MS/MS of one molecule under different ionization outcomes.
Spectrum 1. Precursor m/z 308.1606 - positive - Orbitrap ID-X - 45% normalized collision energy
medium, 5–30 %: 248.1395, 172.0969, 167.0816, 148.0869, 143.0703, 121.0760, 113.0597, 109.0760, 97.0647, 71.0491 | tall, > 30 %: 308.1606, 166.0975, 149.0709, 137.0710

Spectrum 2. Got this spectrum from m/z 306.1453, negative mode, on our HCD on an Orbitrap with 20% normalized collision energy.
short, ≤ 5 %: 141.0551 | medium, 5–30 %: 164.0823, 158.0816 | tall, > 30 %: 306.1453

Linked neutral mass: 307.1533 from 308.1606 as [M+H]+; 307.1526 from 306.1453 as [M-H]-
FORMULA	C15H21N3O4
FRAGMENTS	from the [M-H]- precursor, 164.0823 C8H10N3O-, 158.0816 C7H12NO3-, 141.0551 C7H9O3-
SMILES	C1CCC(CC(=O)O)(NC(=O)C2CCc3cncn3C2)CO1
